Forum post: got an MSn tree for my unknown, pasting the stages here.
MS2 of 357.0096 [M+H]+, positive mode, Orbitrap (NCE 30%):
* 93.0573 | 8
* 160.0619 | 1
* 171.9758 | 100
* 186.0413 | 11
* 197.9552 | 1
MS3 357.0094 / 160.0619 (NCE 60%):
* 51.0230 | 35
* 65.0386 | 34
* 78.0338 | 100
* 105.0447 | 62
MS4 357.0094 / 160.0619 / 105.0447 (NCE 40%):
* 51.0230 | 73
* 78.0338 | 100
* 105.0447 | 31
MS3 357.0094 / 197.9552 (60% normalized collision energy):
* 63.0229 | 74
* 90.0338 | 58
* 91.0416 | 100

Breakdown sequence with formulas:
C14H10BrN6O+, minus C7H4BrNO gives C7H6N5+, minus CHN3 gives C6H5N2+
C14H10BrN6O+, minus C7H5N5 gives C7H5BrNO+
formula	C14H9BrN6O
class	Benzenoids > Benzene and substituted derivatives > N-phenylureas
smiles	N#Cc1ccc(NC(=O)Nc2ccccc2Br)c2n[nH]nc12
